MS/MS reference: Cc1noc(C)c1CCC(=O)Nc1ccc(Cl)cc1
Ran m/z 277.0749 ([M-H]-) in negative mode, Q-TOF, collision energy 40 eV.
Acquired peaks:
82.066 (2, C5H8N-), 83.051 (17), 97.067 (2), 106.066 (14, C7H8N-), 108.045 (16, C6H6NO-), 124.077 (6, C7H10NO-), 126.012 (100, C6H5ClN-), 166.005 (5, C8H5ClNO-)
